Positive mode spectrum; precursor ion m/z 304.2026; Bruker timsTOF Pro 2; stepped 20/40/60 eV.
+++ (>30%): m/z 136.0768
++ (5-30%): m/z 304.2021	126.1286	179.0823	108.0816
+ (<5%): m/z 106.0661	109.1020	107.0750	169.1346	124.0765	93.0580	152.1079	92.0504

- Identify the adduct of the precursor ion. [M+H]+
- What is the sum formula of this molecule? C17H25N3O2
- Predicted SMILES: Cc1ccc(CNC(=O)N2CC3CCCC(C3)C2)c(=O)n1C
- Substance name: N-[(1,6-dimethyl-2-oxo-1,2-dihydropyridin-3-yl)methyl]-3-azabicyclo[3.3.1]nonane-3-carboxamide
